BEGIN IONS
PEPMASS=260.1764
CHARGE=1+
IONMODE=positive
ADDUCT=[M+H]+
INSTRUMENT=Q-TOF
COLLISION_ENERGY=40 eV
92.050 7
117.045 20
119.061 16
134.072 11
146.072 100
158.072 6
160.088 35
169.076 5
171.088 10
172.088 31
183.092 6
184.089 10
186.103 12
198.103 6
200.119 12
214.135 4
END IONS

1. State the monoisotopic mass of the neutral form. 259.1685
2. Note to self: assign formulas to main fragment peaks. 172.088 C10H10N3+, 160.088 C9H10N3+, 146.072 C8H8N3+
3. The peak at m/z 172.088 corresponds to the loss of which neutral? C5H12O
4. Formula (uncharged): C15H21N3O
5. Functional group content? alcohol; aniline nitrogen; nitrile; pyridine; pyrrolidine
6. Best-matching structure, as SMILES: Cc1ccnc(N2CCC(CO)(C(C)C)C2)c1C#N
